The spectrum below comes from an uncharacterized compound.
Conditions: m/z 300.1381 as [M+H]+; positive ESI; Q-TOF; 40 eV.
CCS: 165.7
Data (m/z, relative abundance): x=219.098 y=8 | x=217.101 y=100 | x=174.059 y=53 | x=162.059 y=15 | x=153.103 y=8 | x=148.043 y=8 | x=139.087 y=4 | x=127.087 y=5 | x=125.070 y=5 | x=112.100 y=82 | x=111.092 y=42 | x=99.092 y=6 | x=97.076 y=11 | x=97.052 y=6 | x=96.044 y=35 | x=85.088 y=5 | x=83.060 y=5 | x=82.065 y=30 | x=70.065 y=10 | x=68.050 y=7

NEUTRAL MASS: 299.1304
PRECURSOR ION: C13H22N3O3S+
FRAGMENTS: 217.101 C9H17N2O2S+, 174.059 C7H12NO2S+, 162.059 C6H12NO2S+, 112.100 C6H12N2+, 111.092 C6H11N2+, 97.076 C5H9N2+, 96.044 C5H6NO+, 82.065 C5H8N+
FORMULA: C13H21N3O3S
RDBE: 5
GROUPS: tertiary amine, sulfonamide
NAME: 1-(cyclopropanesulfonyl)-4-[(3-methyl-1,2-oxazol-5-yl)methyl]-1,4-diazepane
SMILES: C1CN(Cc2cc(C)no2)CCN(S(=O)(=O)C2CC2)C1
